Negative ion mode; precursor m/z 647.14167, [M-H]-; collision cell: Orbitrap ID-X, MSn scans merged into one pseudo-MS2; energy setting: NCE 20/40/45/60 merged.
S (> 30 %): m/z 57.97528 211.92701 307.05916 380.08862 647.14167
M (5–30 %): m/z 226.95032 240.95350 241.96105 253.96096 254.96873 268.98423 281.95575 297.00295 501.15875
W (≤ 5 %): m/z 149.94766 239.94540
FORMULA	C29H34Cl2N6O3S2
GROUPS	carboxylic acid, amide, tertiary amine, pyridine, piperidine, piperazine, thiophene
SMILES	O=C(Nc1nc(-c2cc(Cl)cs2)c(N2CCN(C3CCCCC3)CC2)s1)c1cnc(N2CCC(C(=O)O)CC2)c(Cl)c1
NAME	Avatrombopag
